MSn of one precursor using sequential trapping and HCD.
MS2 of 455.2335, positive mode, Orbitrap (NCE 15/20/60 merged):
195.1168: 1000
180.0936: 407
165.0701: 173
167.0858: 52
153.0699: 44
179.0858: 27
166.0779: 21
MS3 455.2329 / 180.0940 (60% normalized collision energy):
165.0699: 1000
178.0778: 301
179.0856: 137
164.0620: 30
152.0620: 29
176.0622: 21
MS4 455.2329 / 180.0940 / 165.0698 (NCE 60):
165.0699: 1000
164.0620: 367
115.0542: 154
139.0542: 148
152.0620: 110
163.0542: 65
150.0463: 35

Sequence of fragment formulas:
C29H31N2O3+, minus C15H19N2O3 gives C14H12+, minus CH3 gives C13H9+
Question: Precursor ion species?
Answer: [M+H]+
Question: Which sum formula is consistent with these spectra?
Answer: C29H30N2O3
Question: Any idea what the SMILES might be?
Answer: o1nc(C)c(COc2ccc(CC(=O)NC(c3ccccc3)c3ccc(C)cc3C)cc2)c1C
